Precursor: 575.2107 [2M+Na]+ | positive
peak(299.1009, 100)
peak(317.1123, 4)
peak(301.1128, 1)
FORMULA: C14H16N2O4
INSTRUMENT: Bruker timsTOF Pro 2
COLLISION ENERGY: 40 eV
CCS: 229.9
